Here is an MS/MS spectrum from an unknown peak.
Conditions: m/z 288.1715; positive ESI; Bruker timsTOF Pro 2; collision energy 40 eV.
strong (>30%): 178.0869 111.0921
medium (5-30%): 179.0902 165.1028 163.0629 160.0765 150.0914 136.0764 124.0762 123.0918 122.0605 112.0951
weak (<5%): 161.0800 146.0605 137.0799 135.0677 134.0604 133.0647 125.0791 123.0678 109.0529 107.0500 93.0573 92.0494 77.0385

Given [M+H]+, one obtains M = 288.1715 - 1.0073 = 287.1642 Da.
15 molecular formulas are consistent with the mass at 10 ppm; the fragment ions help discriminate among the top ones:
C16H21N3O2 +2.9 ppm, 93%
C11H22ClN7 +5.9 ppm, 82%
C9H18FN9O +8.3 ppm, 77%
Formula C16H21N3O2 matches the most product ion signal (+2.9 ppm, 8 rings plus double bonds).
Fragment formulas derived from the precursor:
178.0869 C10H12NO2+, loss of C6H10N2
160.0765 C10H10NO+, loss of C6H12N2O
136.0764 C8H10NO+, loss of C8H12N2O
124.0762 C7H10NO+, loss of C9H12N2O
111.0921 C6H11N2+, loss of C10H11NO2
Fragment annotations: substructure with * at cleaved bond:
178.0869 *CCC(=O)Nc1ccc(OC)cc1
136.0764 *CC(=O)Nc1ccc(*)cc1
124.0762 *Nc1ccc(OC)cc1
111.0921 *n1nc(C)c(C)c1C
Identified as COc1ccc(NC(=O)CCn2nc(C)c(C)c2C)cc1 (molecular formula C16H21N3O2).
